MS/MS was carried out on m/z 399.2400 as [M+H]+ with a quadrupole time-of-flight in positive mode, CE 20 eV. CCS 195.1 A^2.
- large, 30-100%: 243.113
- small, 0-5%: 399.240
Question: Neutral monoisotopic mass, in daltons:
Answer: 398.2318
Question: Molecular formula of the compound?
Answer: C22H30N4O3
Question: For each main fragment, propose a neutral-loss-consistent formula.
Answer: 243.113 C14H15N2O2+
Question: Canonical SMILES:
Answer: Cn1cc(CNCC2CN(C3CC3)CCO2)c(-c2ccc3c(c2)OCCCO3)n1
